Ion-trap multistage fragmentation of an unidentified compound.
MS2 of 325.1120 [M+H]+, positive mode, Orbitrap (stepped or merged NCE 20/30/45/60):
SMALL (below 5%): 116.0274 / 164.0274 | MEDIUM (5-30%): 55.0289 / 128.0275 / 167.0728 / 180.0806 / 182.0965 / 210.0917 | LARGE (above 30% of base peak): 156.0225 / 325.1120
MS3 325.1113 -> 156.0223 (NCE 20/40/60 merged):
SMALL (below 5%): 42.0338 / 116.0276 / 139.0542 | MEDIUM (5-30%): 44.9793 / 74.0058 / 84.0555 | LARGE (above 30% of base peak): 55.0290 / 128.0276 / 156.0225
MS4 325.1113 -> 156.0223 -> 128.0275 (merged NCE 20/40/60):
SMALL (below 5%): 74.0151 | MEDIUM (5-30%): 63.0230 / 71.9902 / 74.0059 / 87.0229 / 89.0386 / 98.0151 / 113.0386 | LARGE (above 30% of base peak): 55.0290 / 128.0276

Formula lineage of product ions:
C17H17N4OS+ -(C12H11N)-> C5H6N3OS+ -(CO)-> C4H6N3S+
Formula: C17H16N4OS
Smiles: Cn1cnnc1SCC(=O)N(c1ccccc1)c1ccccc1
